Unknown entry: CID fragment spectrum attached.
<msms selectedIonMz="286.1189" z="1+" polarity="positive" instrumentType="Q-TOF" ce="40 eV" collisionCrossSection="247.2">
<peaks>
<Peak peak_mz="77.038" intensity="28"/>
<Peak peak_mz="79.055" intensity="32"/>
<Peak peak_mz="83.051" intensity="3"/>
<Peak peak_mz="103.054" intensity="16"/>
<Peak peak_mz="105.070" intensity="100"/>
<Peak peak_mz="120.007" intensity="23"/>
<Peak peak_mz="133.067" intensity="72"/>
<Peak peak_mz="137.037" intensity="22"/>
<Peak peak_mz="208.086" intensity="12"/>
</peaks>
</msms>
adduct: [M+H]+
formula: C15H15N3O3
smiles: NC(=O)c1cc(C(=O)NC2CCOc3ccccc32)c[nH]1
